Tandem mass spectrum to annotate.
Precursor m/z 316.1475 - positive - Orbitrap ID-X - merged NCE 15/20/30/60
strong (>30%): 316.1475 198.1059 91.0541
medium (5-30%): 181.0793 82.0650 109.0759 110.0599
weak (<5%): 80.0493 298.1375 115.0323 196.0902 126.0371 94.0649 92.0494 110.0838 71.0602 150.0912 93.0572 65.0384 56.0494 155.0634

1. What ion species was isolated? [M+H]+
2. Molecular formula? C17H21N3OS
3. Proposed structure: n1nc(C2CCN(C(=O)Cc3ccccc3)CC2)sc1CC
